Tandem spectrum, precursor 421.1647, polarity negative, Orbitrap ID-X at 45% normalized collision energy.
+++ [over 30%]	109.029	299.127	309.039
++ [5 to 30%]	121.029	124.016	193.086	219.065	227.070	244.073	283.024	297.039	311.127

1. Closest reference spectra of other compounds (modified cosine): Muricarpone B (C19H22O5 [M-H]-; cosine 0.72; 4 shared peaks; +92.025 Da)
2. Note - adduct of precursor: [M-H]-
3. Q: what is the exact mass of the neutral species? 422.1729
4. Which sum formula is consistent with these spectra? C25H26O6
5. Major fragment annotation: 309.039 C17H9O6-; 299.127 C18H19O4-; 297.039 C16H9O6-; 283.024 C15H7O6-; 109.029 C6H5O2-
6. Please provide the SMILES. CC(C)=CCc1c(-c2ccc(O)cc2O)oc2c(CC=C(C)C)c(O)cc(O)c2c1=O
7. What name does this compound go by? Mulberrin
